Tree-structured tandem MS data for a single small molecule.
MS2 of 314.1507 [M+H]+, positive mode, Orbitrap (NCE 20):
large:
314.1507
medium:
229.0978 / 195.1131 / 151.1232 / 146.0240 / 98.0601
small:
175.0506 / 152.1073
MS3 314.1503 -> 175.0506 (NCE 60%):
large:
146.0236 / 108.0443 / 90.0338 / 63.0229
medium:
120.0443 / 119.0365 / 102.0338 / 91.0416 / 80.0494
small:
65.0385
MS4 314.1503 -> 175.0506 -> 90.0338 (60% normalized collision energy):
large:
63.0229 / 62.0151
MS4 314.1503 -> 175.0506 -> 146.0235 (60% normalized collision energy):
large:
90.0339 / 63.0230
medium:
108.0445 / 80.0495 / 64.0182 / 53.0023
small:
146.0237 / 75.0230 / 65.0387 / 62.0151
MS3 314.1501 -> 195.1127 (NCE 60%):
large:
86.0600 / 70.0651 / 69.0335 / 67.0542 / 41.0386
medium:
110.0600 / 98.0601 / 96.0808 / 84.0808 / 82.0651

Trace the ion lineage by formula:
C17H20N3O3+ -(C8H13NO)-> C9H7N2O2+ -(C3H3NO2)-> C6H4N+
C17H20N3O3+ -(C8H13NO)-> C9H7N2O2+ -(CH3N)-> C8H4NO2+
C17H20N3O3+ -(C7H5NO)-> C10H15N2O2+
Question: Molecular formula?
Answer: C17H19N3O3
Question: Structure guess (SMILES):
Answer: C(=O)(c1cc2ncccc2o1)N1CCCC(N2CCCC2=O)C1
